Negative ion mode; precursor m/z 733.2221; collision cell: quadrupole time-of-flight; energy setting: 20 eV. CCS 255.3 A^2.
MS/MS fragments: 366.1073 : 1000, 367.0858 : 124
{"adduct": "[2M-H]-", "formula": "C17H16F3N3O3"}
